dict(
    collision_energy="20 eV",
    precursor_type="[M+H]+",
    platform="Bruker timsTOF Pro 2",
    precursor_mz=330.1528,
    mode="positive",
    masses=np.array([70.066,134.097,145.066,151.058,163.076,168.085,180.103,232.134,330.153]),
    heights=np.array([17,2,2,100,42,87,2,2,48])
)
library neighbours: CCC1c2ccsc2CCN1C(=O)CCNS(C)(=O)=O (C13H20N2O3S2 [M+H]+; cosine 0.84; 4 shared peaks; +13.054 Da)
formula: C19H23NO2S
precursor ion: C19H24NO2S+
diagnostic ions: 70.066 = pyrrolinium (proline/pyrrolidine immonium)
smiles: Cc1ccc(C2CCCN2C(=O)CCCc2ccc(O)cc2)s1
